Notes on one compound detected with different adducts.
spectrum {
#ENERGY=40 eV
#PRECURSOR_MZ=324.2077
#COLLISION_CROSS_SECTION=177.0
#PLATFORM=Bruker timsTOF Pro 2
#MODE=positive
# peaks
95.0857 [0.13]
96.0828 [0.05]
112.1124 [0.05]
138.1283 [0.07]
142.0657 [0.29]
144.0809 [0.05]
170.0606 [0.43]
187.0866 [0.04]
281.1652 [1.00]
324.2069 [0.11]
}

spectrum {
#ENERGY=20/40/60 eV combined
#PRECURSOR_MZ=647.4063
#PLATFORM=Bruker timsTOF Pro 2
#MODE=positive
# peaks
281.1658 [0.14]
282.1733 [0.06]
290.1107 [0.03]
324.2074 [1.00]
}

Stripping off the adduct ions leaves 323.2004 from 324.2077 as [M+H]+; 323.1995 from 647.4063 as [2M+H]+.
Formula	C20H25N3O
Fragments	from the [2M+H]+ precursor, 324.2074 C20H26N3O+; 281.1658 C18H21N2O+
Smiles	CN1CCC2(CCCN2C(=O)Cc2cccc3ncccc23)CC1
